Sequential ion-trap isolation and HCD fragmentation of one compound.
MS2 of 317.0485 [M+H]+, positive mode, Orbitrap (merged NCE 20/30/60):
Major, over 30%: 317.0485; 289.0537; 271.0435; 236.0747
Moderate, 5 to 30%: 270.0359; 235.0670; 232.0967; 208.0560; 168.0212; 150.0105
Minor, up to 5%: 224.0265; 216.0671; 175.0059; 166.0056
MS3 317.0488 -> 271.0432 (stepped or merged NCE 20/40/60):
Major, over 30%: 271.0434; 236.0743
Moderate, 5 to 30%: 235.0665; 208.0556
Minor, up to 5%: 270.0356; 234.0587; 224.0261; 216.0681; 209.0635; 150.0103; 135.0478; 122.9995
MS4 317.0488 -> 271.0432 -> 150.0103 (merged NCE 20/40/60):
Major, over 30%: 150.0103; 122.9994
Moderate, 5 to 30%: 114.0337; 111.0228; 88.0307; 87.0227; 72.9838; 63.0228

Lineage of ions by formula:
C16H11ClFN2O2+ -(CH2O2)-> C15H9ClFN2+
- Identify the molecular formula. C16H10ClFN2O2
- Deduced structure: O=C(O)c1cc(Nc2ccc(F)cc2)c2cccc(Cl)c2n1
